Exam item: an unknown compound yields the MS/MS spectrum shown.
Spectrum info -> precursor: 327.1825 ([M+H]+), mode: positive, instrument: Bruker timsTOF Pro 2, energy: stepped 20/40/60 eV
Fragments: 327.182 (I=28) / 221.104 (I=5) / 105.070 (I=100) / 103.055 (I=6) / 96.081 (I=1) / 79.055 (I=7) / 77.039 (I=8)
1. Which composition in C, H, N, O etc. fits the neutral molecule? C18H22N4O2
2. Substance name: rac-2-{5-[(1R,5R)-3-azabicyclo[3.2.0]heptan-1-yl]-1,2,4-oxadiazol-3-yl}-N-[(2-methylphenyl)methyl]acetamide
3. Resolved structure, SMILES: C(=O)(Cc1noc(C23CCC2CNC3)n1)NCc1ccccc1C
